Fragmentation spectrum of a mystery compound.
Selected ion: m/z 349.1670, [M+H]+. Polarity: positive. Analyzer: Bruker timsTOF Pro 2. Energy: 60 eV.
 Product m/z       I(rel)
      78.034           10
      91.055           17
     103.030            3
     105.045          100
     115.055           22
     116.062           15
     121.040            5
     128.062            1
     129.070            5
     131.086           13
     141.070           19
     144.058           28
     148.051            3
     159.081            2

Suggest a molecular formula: C20H20N4O2. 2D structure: Cc1cccc(C2CC2C(=O)N(C)Cc2nc(-c3cccnc3)no2)c1.
